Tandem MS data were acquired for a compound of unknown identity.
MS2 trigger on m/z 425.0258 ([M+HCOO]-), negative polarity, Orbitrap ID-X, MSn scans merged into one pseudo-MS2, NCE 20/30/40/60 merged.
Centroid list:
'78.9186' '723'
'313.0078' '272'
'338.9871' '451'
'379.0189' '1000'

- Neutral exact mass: 380.0273
- Which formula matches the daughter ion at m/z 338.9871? C15H8BrN4O-
- What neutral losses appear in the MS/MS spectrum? CH2O2 (formic acid from the adduct) to 379.0189
- Which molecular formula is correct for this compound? C18H13BrN4O
- Number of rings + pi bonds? 14
- Identify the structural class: Organoheterocyclic compounds > Diazanaphthalenes > Benzodiazines
- Structure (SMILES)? CC#CC(=O)Nc1ccc2ncnc(Nc3cccc(Br)c3)c2c1
